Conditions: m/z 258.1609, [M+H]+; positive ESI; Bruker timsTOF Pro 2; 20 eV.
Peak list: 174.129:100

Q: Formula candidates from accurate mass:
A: C15H19N3O (+3.2 ppm), C9H21F2N3O3 (-5.7 ppm), C12H23N3OS (-10.0 ppm); 9 CHNOPSFCl formulas within 10 ppm
Q: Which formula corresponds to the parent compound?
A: C15H19N3O
Q: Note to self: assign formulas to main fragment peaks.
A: 174.129 C12H16N+
Q: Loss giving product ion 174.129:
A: C3H4N2O
Q: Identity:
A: 1-[(5-methyl-1,3,4-oxadiazol-2-yl)methyl]-4-phenylpiperidine
Q: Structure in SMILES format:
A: Cc1nnc(CN2CCC(c3ccccc3)CC2)o1
